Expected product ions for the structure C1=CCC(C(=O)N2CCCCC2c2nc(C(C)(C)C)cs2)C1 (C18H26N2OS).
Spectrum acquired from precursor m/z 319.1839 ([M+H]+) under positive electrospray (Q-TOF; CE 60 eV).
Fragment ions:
Big peaks [over 30%] | 84.081,142.069
Mid-size peaks [5 to 30%] | 65.039,67.054,70.065,86.006,126.038,127.045,166.069,178.069,192.084,208.116
Small peaks [up to 5%] | 154.069,156.084,165.060,180.085
